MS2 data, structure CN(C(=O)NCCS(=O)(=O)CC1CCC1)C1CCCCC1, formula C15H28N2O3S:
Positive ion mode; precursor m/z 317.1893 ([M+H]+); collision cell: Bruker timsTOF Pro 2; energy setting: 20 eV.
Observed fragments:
intense [>30%] | 83.086 / 140.108 / 178.090 / 317.190
moderate [5-30%] | 235.113
faint [<5%] | 114.129
